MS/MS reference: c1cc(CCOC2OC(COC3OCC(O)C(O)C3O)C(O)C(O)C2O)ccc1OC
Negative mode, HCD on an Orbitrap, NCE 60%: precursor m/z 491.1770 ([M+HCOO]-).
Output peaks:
44.9978 [0.255] 59.0135 [1.000] 71.0135 [0.504] 73.0292 [0.118] 83.0135 [0.026] 85.0292 [0.097] 87.0084 [0.080] 89.0241 [0.326] 101.0241 [0.193] 113.0242 [0.056] 131.0347 [0.280] 191.0556 [0.058]
